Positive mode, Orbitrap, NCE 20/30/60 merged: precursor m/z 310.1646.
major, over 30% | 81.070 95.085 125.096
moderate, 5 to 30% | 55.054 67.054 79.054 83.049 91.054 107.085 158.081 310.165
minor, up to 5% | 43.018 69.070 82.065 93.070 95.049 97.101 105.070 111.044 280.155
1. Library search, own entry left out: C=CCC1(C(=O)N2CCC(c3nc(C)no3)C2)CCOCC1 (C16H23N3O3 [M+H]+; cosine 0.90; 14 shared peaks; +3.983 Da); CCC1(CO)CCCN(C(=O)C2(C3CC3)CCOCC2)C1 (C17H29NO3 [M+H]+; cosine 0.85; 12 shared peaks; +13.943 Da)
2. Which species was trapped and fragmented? [M+H]+
3. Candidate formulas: C16H23NO5 (-1.0 ppm), C11H24ClN5O3 (+1.8 ppm), C10H24N5O4P (+2.4 ppm), C17H24FNOS (+3.4 ppm), C9H20FN7O4 (+4.0 ppm); 11 CHNOPSFCl formulas within 5 ppm
4. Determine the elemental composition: C16H23NO5
5. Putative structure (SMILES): O=C(O)C12COCC1CN(C(=O)C1(C3CC3)CCOCC1)C2
